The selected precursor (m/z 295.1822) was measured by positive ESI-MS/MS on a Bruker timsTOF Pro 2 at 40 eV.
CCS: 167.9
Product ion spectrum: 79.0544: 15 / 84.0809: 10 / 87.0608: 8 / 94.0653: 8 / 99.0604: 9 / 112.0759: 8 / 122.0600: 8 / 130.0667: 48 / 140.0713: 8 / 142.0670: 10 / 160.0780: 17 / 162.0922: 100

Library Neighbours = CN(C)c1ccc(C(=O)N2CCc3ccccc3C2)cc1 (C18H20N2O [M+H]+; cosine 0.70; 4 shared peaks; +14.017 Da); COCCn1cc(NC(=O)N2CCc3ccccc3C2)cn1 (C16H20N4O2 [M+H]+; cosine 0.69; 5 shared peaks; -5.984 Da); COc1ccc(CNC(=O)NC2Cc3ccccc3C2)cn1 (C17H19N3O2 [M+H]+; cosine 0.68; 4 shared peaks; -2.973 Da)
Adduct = [M+H]+
Formula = C16H23FN2O2
Fragments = 162.0922 C7H13FNO2+, 160.0780 C7H11FNO2+, 130.0667 C6H9FNO+
Smiles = Cc1cc(C(=O)N2CCCC(F)(CO)C2)c(C)n1C1CC1
Name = [1-(1-cyclopropyl-2,5-dimethyl-1H-pyrrole-3-carbonyl)-3-fluoropiperidin-3-yl]methanol
